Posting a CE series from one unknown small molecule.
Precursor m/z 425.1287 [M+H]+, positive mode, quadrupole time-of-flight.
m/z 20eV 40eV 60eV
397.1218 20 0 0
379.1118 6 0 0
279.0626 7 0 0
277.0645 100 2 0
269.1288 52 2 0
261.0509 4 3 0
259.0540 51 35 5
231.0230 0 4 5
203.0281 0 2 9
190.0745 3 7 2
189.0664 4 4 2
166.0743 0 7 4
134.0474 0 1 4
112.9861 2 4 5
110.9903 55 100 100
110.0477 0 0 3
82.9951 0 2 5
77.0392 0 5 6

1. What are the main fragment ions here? 397.1218 C21H21N2O4S+; 269.1288 C16H17N2O2+; 110.9903 C5H3OS+
2. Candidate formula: C21H20N4O4S
3. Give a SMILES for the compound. N(C(=O)c1cccs1)c1cc2c(cc1NC(=O)CCC1(CCC#C)N=N1)OCCO2
